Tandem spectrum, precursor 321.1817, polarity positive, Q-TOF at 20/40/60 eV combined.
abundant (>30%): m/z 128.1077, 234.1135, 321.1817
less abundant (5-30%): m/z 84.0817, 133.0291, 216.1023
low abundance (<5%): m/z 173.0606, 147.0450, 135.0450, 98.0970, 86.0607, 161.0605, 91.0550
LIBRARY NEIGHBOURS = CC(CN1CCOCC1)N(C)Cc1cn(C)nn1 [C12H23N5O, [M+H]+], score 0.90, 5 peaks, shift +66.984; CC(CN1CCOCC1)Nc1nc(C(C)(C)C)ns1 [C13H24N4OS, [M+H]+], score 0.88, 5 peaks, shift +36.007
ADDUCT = [M+H]+
NEUTRAL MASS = 320.1736
FORMULA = C17H24N2O4
RDBE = 7
SMILES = CC(CN1CCOCC1)N1CCOc2c(cccc2C(=O)O)C1
NAME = 4-[1-(morpholin-4-yl)propan-2-yl]-2,3,4,5-tetrahydro-1,4-benzoxazepine-9-carboxylic acid
